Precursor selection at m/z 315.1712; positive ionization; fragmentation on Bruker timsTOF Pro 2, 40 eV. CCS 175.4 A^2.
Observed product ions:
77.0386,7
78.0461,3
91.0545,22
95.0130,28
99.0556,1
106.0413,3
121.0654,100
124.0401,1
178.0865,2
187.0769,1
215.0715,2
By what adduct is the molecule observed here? [M+H-H2O]+. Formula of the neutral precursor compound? C18H24N2O4. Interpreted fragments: 121.0654 C8H9O+, 95.0130 C5H3O2+, 91.0545 C7H7+. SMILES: O=C(C1COCCO1)N1CCN(Cc2ccc3c(c2)CCO3)CC1. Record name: 1-[(2,3-dihydro-1-benzofuran-5-yl)methyl]-4-(1,4-dioxane-2-carbonyl)piperazine.
